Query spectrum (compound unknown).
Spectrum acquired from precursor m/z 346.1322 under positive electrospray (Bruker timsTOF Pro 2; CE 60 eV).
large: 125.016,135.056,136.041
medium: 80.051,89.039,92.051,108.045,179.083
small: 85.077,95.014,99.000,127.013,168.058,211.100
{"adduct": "[M+H]+", "formula": "C18H20ClN3O2", "groups": "amide; tertiary amine; benzene ring; pyridine; piperazine; aryl chloride", "smiles": "Cc1cc(=O)c(C(=O)N2CCN(Cc3cccc(Cl)c3)CC2)c[nH]1"}
